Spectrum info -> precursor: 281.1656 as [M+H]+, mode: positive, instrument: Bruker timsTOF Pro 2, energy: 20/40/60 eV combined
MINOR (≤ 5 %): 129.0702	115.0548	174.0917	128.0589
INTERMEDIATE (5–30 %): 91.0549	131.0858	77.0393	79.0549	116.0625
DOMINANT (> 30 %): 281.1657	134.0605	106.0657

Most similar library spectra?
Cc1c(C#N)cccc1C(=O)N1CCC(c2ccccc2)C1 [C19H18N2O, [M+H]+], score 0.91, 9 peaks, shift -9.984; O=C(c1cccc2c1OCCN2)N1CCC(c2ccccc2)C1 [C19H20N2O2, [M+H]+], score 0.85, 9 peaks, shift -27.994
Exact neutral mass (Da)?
280.1576
Formulas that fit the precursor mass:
C15H21FN2O2 (-1.4 ppm), C18H20N2O (+2.7 ppm), C16H25O2P (-3.2 ppm), C15H24N2OS (-9.3 ppm); 14 CHNOPSFCl formulas within 10 ppm
Deduce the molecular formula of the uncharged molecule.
C18H20N2O
Substructure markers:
91.0549 = benzyl/tropylium, 77.0393 = phenyl
Identify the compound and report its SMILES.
O=C(c1cccc(NC)c1)N1CCC(c2ccccc2)C1
